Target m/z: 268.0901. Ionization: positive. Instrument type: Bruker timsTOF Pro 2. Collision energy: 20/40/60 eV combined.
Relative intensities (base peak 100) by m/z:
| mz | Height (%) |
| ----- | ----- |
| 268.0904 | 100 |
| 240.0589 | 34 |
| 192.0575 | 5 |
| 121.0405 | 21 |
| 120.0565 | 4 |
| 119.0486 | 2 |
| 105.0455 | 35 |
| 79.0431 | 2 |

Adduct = [M+H]+
Neutral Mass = 267.0819
Fragments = 240.0589 C10H8F2N3O2+
Formula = C12H11F2N3O2
Groups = alcohol, pyridine
Smiles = OC1(C(F)(F)c2nc(-c3ccncc3)no2)CCC1
